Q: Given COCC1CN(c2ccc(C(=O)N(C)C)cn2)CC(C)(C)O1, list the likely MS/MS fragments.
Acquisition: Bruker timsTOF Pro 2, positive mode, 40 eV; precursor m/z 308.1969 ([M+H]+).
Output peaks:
>30%	178.098 [C9H12N3O+]	204.114 [C11H14N3O+]	232.146 [C13H18N3O+]
5-30%	72.045 [C3H6NO+]	121.040 [C6H5N2O+]	135.056 [C7H7N2O+]	149.072 [C8H9N2O+]	161.072 [C9H9N2O+]	173.072 [C10H9N2O+]	175.087 [C10H11N2O+]	189.103 [C11H13N2O+]	190.099 [C10H12N3O+]	209.093 [C10H13N2O3+]	216.114 [C12H14N3O+]	220.146 [C12H18N3O+]	236.140 [C12H18N3O2+]	258.161 [C15H20N3O+]	276.172 [C15H22N3O2+]	290.187 [C16H24N3O2+]	308.198 [C16H26N3O3+]
Ion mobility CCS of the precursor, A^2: 175.6
